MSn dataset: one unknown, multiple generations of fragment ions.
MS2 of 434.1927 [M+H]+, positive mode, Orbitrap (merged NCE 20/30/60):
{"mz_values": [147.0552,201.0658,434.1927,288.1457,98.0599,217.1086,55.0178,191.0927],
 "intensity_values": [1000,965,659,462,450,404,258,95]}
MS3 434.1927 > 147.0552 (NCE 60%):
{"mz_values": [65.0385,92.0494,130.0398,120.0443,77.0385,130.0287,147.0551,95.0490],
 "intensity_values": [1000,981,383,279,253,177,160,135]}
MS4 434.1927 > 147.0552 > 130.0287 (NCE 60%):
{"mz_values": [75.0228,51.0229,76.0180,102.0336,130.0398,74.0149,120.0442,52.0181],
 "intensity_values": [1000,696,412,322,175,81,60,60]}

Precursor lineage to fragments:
C22H24N7O3+ -(C14H17N5O2)-> C8H7N2O+ -(H3N)-> C8H4NO+
Formula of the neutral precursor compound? C22H23N7O3. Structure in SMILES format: Cc1cc(C)n(-c2ccc(=O)n(CCNC(=O)CCn3cnc4ccccc4c3=O)n2)n1.
